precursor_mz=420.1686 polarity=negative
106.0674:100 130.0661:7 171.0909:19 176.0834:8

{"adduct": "[M+HCOO]-", "formula": "C21H21N5O2", "precursor_ion": "C22H22N5O4-", "smiles": "Cc1cccc(-n2ncc(C(=O)Nc3cccc(N4CCNC4=O)c3)c2C)c1", "instrument": "Bruker timsTOF Pro 2", "collision_energy": "60 eV", "ccs": "208.4"}
